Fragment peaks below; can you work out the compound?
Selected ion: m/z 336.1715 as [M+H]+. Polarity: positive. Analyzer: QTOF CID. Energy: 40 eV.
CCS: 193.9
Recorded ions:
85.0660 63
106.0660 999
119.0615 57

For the [M+H]+ case the neutral comes to 336.1715 - 1.0073 = 335.1642 Da.
For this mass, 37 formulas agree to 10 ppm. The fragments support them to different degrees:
C17H22FN3O3 -0.9 ppm, 100%
C18H26NO3P -2.4 ppm, 100%
C20H21N3O2 +2.5 ppm, 100%
Tied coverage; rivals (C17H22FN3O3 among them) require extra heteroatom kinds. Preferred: C20H21N3O2, +2.5 ppm, RDBE 12.
Annotated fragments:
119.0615 C7H7N2+, loss of C13H15NO2
106.0660 C7H8N+, loss of C13H14N2O2
85.0660 C5H9O+, loss of C15H13N3O
Conclusion: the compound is O=C(Nc1ccc(Cn2cnc3ccccc32)cc1)C1CCOCC1, formula C20H21N3O2.
